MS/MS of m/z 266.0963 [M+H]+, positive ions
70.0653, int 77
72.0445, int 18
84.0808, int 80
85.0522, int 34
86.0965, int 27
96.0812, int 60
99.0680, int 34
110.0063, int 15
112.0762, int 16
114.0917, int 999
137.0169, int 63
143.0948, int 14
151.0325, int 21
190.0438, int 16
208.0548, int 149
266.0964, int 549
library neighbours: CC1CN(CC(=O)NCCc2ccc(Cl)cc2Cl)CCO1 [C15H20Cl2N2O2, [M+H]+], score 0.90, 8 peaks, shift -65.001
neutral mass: 265.0885
formula: C12H15N3O2S
fragments: 208.0548 C9H10N3OS+; 114.0917 C6H12NO+; 84.0808 C5H10N+
smiles: CC1CN(CC(=O)Nc2sccc2C#N)CCO1
instrument: Bruker timsTOF Pro 2
collision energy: 20/40/60 eV combined
ccs: 158.9
